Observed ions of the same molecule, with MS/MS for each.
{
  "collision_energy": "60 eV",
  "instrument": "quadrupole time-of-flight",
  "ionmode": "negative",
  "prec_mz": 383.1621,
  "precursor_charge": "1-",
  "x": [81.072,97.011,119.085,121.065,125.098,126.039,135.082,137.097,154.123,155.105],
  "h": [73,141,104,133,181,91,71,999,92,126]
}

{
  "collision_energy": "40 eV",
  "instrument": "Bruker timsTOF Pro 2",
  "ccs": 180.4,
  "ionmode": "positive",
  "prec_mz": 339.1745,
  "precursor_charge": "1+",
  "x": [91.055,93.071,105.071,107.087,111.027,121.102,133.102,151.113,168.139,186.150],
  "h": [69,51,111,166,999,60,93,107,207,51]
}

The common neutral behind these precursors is 338.1639 from 383.1621 as [M+HCOO]-; 338.1672 from 339.1745 as [M+H]+.
MolecularFormula: C17H26N2O3S
Formula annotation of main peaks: from the [M+HCOO]- precursor, 155.105 C9H15O2-; 137.097 C9H13O-; 125.098 C8H13O-; 121.065 C8H9O-; 97.011 C5H5S-
Please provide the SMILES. OC1C(CNC(=O)NCc2cscc2C)CCC12CCOCC2
What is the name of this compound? 1-({1-hydroxy-8-oxaspiro[4.5]decan-2-yl}methyl)-3-[(4-methylthiophen-3-yl)methyl]urea
